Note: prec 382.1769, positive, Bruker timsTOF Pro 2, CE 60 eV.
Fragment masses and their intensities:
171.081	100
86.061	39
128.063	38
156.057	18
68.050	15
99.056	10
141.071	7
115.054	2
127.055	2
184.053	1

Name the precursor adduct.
[M+H]+
Which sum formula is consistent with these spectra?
C21H23N3O4
Best-matching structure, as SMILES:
CCc1nnc(C2CC(O)CN2C(=O)Cc2cccc3ccc(OC)cc23)o1
